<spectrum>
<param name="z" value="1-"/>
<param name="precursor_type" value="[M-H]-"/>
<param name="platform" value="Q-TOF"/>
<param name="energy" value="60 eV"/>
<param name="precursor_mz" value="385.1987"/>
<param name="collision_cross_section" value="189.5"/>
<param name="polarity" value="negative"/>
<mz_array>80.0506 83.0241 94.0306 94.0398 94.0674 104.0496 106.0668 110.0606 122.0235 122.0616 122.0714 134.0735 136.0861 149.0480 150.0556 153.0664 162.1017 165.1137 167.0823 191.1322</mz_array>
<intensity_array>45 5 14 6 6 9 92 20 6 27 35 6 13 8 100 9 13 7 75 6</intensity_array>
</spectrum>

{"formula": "C19H26N6O3", "smiles": "O=C(CN1C(=O)NC2(CCCC2)C1=O)N1CCCC(c2nnc3n2CCC3)C1"}
